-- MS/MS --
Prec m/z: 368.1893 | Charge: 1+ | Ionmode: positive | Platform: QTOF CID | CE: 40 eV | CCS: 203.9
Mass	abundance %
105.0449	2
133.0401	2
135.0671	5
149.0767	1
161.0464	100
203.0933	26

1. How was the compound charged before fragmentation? [M+H]+
2. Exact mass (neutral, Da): 367.1808
3. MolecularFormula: C20H22FN5O
4. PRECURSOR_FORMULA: C20H23FN5O+
5. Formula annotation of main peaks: 203.0933 C10H11N4O+; 161.0464 C7H5N4O+
6. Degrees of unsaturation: 12
7. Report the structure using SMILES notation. CC(C)n1ncc2cc(NC(=O)NC3CC(c4ccc(F)cc4)C3)cnc21
